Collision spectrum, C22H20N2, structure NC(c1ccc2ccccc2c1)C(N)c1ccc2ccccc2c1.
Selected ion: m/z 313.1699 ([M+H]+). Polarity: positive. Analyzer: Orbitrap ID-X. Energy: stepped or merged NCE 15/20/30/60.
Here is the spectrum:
296.1433:100[C22H18N+] 141.0697:30[C11H9+] 168.0807:13[C12H10N+] 154.0649:12[C11H8N+] 278.1093:11[C22H14+] 279.1170:11[C22H15+] 129.0696:6[C10H9+] 167.0729:6[C12H9N+] 277.1014:6 264.0932:4 128.0618:2[C10H8+] 263.0855:2
